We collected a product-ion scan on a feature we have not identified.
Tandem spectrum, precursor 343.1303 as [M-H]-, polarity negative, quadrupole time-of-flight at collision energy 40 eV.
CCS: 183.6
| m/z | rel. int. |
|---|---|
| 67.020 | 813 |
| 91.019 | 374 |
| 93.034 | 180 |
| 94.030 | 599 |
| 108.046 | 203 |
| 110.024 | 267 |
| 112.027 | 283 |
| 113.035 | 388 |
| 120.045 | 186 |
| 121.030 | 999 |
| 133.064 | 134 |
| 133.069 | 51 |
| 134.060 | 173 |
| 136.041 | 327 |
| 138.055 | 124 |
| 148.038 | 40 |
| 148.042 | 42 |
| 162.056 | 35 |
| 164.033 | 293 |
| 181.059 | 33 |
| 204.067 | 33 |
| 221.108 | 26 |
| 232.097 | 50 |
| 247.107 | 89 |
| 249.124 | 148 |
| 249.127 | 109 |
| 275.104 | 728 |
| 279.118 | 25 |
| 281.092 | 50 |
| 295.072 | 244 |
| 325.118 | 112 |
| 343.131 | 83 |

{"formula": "C18H20N2O5", "smiles": "CC(NC(=O)c1ccoc1)C(=O)NC(C)(C)c1ccc2c(c1)OCO2", "name": "N-[2-(1,3-dioxaindan-5-yl)propan-2-yl]-2-[(furan-3-yl)formamido]propanamide"}
